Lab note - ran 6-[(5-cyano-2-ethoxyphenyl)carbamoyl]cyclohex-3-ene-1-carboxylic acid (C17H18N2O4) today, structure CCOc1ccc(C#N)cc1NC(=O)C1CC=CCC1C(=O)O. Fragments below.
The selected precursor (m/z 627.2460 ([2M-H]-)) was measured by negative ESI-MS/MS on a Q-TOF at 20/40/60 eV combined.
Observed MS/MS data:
moz: 313.1201 int: 100 ion: C17H17N2O4-, moz: 161.0716 int: 22 ion: C9H9N2O-, moz: 151.0405 int: 16 ion: C8H7O3-, moz: 133.0406 int: 19 ion: C7H5N2O-, moz: 132.0324 int: 14
